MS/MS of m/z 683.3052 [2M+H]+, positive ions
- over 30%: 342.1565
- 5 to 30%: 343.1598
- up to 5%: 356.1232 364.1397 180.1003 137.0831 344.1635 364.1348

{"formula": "C17H19N5O3", "smiles": "CCOc1cc(C#N)ccc1OCC(=O)N1CCn2c(C)nnc2C1", "instrument": "Bruker timsTOF Pro 2", "collision_energy": "40 eV", "ccs": "246.5"}
